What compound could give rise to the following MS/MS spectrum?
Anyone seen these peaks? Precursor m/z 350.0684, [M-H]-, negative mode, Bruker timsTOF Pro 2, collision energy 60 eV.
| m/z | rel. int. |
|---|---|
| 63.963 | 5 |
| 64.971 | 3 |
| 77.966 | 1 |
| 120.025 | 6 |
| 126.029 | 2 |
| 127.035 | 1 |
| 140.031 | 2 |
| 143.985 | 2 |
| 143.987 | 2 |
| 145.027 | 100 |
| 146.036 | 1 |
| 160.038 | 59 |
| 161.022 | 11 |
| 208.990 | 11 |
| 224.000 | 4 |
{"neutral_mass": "351.0752", "precursor_ion": "C14H15F3NO4S-", "fragments": "208.990 C7H4F3O2S-, 145.027 C7H4F3-, 63.963 O2S-", "formula": "C14H16F3NO4S", "rdbe": "6", "groups": "carboxylic acid, sulfonamide, benzene ring, pyrrolidine, trifluoromethyl", "smiles": "O=C(O)CCC1CCCN1S(=O)(=O)c1cccc(C(F)(F)F)c1"}
